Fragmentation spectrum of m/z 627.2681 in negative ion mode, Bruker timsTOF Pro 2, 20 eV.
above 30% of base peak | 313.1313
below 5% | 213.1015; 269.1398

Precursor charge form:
[2M-H]-
Which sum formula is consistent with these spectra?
C16H18N4O3
For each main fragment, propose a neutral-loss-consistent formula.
313.1313 C16H17N4O3-
Proposed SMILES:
Cc1ccc(C2CC2C(=O)Nc2ncn(CC(=O)O)n2)cc1C
